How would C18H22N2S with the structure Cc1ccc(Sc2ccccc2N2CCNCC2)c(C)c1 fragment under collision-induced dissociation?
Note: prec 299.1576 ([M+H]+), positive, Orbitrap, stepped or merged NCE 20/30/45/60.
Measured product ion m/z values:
* [44.0494,8%] (C2H6N+)
* [106.0649,4%] (C7H8N+)
* [109.0105,42%] (C6H5S+)
* [117.0572,12%] (C8H7N+)
* [118.0650,6%] (C8H8N+)
* [119.0728,4%] (C8H9N+)
* [120.0807,12%] (C8H10N+)
* [136.0215,6%] (C7H6NS+)
* [148.0215,4%] (C8H6NS+)
* [150.0372,61%] (C8H8NS+)
* [193.0793,2%] (C10H13N2S+)
* [213.0612,2%] (C13H11NS+)
* [256.1153,5%] (C16H18NS+)
* [299.1577,100%] (C18H23N2S+)
